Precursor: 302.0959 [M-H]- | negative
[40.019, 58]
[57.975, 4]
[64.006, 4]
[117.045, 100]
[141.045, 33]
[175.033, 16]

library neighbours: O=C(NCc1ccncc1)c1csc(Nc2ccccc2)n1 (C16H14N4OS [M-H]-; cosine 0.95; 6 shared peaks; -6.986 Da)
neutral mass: 303.1041
candidate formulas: C12H21ClF3NS (-1.2 ppm), C8H20ClFN5O2P (+1.5 ppm), C15H17N3O2S (-3.2 ppm); 22 CHNOPSFCl formulas within 5 ppm
formula: C15H17N3O2S
groups: amide; aniline nitrogen; benzene ring; thiazole
smiles: O=C(NCC1CCCO1)c1csc(Nc2ccccc2)n1
instrument: Orbitrap ID-X
collision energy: NCE 60
